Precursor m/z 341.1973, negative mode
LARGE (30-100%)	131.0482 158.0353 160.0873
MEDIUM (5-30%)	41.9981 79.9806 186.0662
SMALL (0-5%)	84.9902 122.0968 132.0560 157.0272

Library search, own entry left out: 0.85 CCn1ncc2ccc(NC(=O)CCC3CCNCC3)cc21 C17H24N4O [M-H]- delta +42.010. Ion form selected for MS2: [M-H]-. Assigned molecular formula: C19H26N4O2. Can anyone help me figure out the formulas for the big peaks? 186.0662 C10H8N3O-, 160.0873 C9H10N3-, 158.0353 C8H4N3O-, 157.0272 C8H3N3O-, 132.0560 C7H6N3-, 131.0482 C7H5N3-, 122.0968 C8H12N-, 41.9981 CNO-. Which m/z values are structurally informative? 41.9981 = cyanate. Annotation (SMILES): CCn1ncc2ccc(NC(=O)N3CCCC3C3CCOCC3)cc21. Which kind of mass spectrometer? Orbitrap ID-X. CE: 60% (normalized).
